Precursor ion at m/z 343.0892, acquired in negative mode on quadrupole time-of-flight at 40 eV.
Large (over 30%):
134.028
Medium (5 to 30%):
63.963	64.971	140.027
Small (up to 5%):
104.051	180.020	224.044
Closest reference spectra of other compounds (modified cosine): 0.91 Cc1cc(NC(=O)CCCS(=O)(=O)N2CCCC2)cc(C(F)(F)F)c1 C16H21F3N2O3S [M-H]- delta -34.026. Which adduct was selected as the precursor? [M-H]-. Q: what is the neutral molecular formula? C15H21ClN2O3S. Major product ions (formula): 140.027 C7H7ClN-, 134.028 C4H8NO2S-, 64.971 HO2S-. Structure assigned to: N-(2-chloro-5-methylphenyl)-4-(pyrrolidine-1-sulfonyl)butanamide. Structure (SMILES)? Cc1ccc(Cl)c(NC(=O)CCCS(=O)(=O)N2CCCC2)c1.
